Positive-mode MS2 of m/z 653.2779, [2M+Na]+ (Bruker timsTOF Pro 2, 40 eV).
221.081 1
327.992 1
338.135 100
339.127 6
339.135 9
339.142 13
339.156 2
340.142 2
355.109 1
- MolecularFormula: C16H20F3NO2
